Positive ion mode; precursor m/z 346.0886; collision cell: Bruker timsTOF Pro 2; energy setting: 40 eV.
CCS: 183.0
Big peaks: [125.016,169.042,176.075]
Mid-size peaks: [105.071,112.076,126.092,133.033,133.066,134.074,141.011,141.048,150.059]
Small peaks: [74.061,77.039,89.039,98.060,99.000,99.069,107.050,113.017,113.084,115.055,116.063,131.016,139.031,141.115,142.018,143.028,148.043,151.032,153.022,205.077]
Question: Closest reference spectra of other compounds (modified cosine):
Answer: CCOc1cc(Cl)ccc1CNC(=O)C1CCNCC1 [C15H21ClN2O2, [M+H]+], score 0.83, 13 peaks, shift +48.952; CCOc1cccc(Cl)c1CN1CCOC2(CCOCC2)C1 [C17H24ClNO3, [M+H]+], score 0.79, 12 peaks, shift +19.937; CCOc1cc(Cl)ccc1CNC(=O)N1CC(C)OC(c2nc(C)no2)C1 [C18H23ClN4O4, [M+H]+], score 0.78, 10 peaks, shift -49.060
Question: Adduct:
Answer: [M+H]+
Question: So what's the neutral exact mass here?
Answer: 345.0802
Question: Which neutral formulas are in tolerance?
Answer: C15H20ClNO4S (+3.4 ppm), C11H24NO5PS2 (-5.9 ppm), C11H18F3N3O2S2 (+6.0 ppm); 88 CHNOPSFCl formulas within 10 ppm
Question: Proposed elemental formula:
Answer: C15H20ClNO4S
Question: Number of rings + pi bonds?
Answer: 6
Question: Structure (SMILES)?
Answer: c1cc(OC(C)C(=O)NC2CCS(=O)(=O)CC2)c(C)cc1Cl
